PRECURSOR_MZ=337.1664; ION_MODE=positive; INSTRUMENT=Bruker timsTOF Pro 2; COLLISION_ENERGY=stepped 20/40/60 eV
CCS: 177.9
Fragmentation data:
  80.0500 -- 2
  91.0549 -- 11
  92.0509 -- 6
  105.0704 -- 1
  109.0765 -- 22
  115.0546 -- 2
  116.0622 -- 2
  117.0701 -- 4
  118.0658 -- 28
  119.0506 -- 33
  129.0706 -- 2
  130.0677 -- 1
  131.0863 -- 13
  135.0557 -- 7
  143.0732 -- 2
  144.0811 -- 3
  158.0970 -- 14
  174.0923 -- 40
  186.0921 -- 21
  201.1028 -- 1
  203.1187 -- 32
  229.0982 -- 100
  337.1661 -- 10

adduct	[M+H]+
formula	C19H20N4O2
smiles	C(CNC(=O)NCc1cccnc1)c1coc(-c2ccc(C)cc2)n1
